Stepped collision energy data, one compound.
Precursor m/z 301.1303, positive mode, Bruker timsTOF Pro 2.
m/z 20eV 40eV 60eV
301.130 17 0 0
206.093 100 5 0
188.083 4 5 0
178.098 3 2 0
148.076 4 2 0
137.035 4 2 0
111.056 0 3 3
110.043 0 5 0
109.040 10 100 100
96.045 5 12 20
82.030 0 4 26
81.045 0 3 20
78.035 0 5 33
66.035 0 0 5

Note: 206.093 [C10H12N3O2+] is the top peak at low CE, replaced by 109.040 [C5H5N2O+] once the energy is high.
Question: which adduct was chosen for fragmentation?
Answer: [M+H]+
Question: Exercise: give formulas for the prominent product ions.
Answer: 206.093 C10H12N3O2+, 109.040 C5H5N2O+, 96.045 C5H6NO+, 82.030 C4H4NO+, 81.045 C4H5N2+, 78.035 C5H4N+
Question: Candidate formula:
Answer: C15H16N4O3
Question: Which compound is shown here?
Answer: 2-methoxy-4-[3-(pyridin-2-yloxy)pyrrolidine-1-carbonyl]pyrimidine
Question: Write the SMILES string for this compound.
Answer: COc1nccc(C(=O)N2CCC(Oc3ccccn3)C2)n1
